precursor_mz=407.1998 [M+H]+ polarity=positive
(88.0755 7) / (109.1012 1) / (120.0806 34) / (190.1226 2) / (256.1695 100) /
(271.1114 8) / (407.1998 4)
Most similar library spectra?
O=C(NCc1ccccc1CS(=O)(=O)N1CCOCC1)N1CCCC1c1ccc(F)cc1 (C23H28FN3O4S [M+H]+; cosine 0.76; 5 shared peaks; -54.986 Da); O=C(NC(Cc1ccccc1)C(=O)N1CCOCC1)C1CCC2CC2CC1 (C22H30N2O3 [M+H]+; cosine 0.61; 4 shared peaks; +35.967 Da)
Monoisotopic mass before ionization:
406.1926
Which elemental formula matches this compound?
C21H30N2O4S
Translate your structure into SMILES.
O=C(CC1CC2CCC1C2)NCc1ccccc1CS(=O)(=O)N1CCOCC1
MS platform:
Orbitrap ID-X
CE:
NCE 20
